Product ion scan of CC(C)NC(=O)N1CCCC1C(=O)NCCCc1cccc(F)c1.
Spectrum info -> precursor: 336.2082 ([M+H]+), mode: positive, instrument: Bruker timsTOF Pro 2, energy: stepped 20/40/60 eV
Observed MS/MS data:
small peaks (<5%): 109.0451 [C7H6F+], 140.1440, 183.1134 [C9H15N2O2+]
mid-size peaks (5-30%): 155.1183 [C8H15N2O+], 181.0978 [C9H13N2O2+]
big peaks (>30%): 70.0656 [C4H8N+], 251.1564 [C14H20FN2O+]
CCS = 179.4
